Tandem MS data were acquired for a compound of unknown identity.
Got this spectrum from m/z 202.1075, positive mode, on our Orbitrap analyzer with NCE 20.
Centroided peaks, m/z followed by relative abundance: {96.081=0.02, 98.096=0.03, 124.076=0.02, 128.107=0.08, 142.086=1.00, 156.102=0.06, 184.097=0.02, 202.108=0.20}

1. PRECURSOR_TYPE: [M+H]+
2. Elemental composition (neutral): C9H15NO4
3. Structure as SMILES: COC1CCCCN(CC(=O)O)C1=O
4. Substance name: 2-(3-methoxy-2-oxoazepan-1-yl)acetic acid
